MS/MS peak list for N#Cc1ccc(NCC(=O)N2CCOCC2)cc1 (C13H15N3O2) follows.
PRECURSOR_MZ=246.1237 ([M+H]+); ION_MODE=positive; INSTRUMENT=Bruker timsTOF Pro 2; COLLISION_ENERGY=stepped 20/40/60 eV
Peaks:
# m/z	height	annotation
77.0386	6.0	C6H5+
88.0761	16.3	C4H10NO+
102.0339	15.0	C7H4N+
104.0497	9.3	C7H6N+
131.0609	100.0	C8H7N2+
246.1239	3.0	C13H16N3O2+
CCS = 162.6
